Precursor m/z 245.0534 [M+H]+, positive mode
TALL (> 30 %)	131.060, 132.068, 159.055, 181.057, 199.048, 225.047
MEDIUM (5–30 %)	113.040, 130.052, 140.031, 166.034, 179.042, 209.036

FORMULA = C10H7F3N2O2
RDBE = 7
SMILES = Cn1c(C(F)(F)F)nc2cc(C(=O)O)ccc21
INSTRUMENT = Orbitrap ID-X
COLLISION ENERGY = NCE 60
